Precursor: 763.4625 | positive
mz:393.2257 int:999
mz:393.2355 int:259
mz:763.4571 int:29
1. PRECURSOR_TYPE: [2M+Na]+
2. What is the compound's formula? C21H30N4O2
3. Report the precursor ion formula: C42H60N8NaO4+
4. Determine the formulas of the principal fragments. 393.2257 C21H30N4NaO2+
5. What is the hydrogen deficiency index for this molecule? 9
6. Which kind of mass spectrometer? Bruker timsTOF Pro 2
7. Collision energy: stepped 20/40/60 eV
8. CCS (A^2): 277.7
